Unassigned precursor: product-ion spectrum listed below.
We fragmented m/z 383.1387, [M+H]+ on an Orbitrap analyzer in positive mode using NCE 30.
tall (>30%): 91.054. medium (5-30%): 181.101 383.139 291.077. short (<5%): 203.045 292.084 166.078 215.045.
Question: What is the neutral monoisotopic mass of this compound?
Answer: 382.1317
Question: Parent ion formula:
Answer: C24H19N2O3+
Question: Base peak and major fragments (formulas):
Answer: 292.084 C17H12N2O3+; 291.077 C17H11N2O3+; 203.045 C10H7N2O3+; 91.054 C7H7+
Question: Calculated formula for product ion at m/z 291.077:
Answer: C17H11N2O3+
Question: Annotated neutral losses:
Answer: C7H8 (toluene) to 291.077
Question: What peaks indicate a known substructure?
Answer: 91.054 = benzyl/tropylium
Question: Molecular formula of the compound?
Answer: C24H18N2O3
Question: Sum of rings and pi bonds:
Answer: 17
Question: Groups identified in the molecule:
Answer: nitrile, benzene ring, pyridine
Question: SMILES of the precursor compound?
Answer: N#Cc1c[nH]c2cc(OCc3ccccc3)c(OCc3ccccc3)cc2c1=O
